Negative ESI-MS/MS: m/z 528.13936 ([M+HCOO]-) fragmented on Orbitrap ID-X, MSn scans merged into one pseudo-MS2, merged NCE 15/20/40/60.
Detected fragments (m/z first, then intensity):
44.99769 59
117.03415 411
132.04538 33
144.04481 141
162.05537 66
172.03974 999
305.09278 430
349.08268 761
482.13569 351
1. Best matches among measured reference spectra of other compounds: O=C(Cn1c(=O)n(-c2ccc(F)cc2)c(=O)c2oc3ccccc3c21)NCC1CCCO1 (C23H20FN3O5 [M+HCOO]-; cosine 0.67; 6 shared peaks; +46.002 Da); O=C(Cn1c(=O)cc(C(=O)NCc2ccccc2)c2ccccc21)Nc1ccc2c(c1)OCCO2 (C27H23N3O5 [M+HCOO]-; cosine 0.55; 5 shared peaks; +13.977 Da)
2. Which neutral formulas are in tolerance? C28H19F2N3O3 (+3.5 ppm), C27H21N3O6 (-3.9 ppm), C21H26ClF4NO5 (-5.0 ppm); 175 CHNOPSFCl formulas within 5 ppm
3. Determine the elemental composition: C27H21N3O6
4. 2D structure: O=C(Cn1c(=O)n(Cc2ccc3c(c2)OCO3)c(=O)c2oc3ccccc3c21)NCc1ccccc1
